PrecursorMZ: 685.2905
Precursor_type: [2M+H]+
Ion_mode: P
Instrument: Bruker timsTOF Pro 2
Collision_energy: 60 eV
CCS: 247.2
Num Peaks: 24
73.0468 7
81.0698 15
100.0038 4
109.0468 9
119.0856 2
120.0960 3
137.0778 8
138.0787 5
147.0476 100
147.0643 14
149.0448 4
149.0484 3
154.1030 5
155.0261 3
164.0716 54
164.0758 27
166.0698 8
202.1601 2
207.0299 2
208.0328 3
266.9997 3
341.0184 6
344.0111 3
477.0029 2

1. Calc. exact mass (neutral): 342.1413
2. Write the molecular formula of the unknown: C16H23FN2O3S
3. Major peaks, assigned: 164.0758 C6H14NO2S+, 154.1030 C9H13FN+, 81.0698 C6H9+
4. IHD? 6
5. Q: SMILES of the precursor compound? CC(Cc1ccc(F)cc1)NC(=O)NCC1CCS(=O)(=O)CC1
